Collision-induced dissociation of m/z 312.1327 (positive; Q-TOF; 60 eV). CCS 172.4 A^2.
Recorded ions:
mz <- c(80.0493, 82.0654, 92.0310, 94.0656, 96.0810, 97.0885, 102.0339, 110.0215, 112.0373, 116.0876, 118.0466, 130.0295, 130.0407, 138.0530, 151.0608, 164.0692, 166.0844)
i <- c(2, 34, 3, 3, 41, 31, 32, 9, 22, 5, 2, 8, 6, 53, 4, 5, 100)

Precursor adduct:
[M+H]+
Formula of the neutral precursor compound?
C15H16F3N3O
Which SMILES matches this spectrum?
CN1CC(NC(=O)c2cccc(C#N)c2)CCC1C(F)(F)F
